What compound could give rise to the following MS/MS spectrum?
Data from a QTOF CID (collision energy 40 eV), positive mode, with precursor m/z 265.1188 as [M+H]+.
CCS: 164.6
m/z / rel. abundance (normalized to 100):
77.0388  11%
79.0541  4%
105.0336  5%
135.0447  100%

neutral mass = 264.1110
precursor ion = C13H17N2O4+
fragments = 135.0447 C8H7O2+; 105.0336 C7H5O+; 77.0388 C6H5+
diagnostic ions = 135.0447 = methylenedioxybenzyl or methoxybenzoyl; 77.0388 = phenyl
formula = C13H16N2O4
rdbe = 7
groups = amide, secondary amine, benzene ring, morpholine
smiles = O=C(NCc1ccc2c(c1)OCO2)C1CNCCO1
